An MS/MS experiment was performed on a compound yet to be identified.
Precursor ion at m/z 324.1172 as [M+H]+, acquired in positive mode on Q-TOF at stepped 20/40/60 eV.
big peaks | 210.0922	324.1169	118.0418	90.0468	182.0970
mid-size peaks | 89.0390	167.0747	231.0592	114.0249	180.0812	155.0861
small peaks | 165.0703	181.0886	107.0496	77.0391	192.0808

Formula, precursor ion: C18H18N3OS+. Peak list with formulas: 231.0592 C12H11N2OS+; 210.0922 C14H12NO+; 182.0970 C13H12N+; 90.0468 C7H6+; 89.0390 C7H5+. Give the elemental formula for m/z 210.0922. C14H12NO+. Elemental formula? C18H17N3OS. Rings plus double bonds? 12. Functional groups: amide, thioether, benzene ring, imidazole. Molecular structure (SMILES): Cn1ccnc1SCc1ccc(C(=O)Nc2ccccc2)cc1.
